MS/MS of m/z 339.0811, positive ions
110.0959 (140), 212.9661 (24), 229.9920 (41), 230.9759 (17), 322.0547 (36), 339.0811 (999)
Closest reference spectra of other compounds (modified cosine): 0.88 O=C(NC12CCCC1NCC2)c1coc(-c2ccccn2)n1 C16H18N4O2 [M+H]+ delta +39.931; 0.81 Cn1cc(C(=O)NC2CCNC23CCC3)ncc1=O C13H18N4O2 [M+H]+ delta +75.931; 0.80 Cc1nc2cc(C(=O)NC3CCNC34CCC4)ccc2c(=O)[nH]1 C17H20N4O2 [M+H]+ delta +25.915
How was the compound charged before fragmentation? [M+H]+
Elemental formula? C14H19BrN4O
Peak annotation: 322.0547 C14H17BrN3O+; 229.9920 C7H9BrN3O+; 110.0959 C7H12N+
Output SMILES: O=C(NC12CCCC1NCC2)c1nn2c(c1Br)CCC2
What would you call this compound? 3-bromo-N-{octahydrocyclopenta[b]pyrrol-3a-yl}-4H,5H,6H-pyrrolo[1,2-b]pyrazole-2-carboxamide
MS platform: Orbitrap ID-X
Which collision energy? 20% (normalized)
